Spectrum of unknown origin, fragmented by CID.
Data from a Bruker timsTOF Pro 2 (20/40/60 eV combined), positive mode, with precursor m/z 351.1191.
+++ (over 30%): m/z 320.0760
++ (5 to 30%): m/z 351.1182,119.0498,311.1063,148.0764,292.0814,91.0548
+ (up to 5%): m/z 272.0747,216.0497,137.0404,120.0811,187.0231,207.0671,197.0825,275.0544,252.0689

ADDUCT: [M+H]+
FORMULA: C15H13F3N6O
SMILES: CNC(=O)c1cccc(CNc2nc(C(F)(F)F)nc3[nH]cnc23)c1
